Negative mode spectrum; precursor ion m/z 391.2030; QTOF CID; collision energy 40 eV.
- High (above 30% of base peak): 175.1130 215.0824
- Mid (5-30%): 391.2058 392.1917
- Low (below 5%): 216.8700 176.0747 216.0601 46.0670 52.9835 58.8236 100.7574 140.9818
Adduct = [M-H]-
Formula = C24H28N2O3
Precursor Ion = C24H27N2O3-
Fragments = 176.0747 C10H10NO2-, 175.1130 C12H15O-
Smiles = CCN1C(=O)CCc2cc(NC(=O)C3(c4ccc(C)cc4)CCOCC3)ccc21
